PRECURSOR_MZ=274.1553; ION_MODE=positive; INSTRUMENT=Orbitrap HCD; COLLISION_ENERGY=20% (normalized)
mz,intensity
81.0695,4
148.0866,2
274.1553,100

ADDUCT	[M+H]+
FORMULA	C15H19N3O2
FRAGMENTS	81.0695 C6H9+
GROUPS	pyridine
NAME	2,4-dimethyl-6-[5-(oxepan-4-yl)-1,2,4-oxadiazol-3-yl]pyridine
SMILES	Cc1cc(C)nc(-c2noc(C3CCCOCC3)n2)c1
